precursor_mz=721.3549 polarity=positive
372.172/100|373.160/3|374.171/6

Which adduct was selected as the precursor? [2M+Na]+. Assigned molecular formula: C18H27N3O2S. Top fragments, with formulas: 372.172 C18H27N3NaO2S+. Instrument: Bruker timsTOF Pro 2. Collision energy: 20 eV. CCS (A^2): 268.1.
